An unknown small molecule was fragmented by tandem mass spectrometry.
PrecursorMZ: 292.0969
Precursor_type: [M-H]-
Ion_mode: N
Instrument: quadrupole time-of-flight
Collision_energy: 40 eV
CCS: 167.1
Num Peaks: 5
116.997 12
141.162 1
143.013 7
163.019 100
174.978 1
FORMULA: C13H15F4NO2
NAME: 4-fluoro-N-[(2S)-1-hydroxy-3-methylbutan-2-yl]-2-(trifluoromethyl)benzamide
SMILES: CC(C)C(CO)NC(=O)c1ccc(F)cc1C(F)(F)F
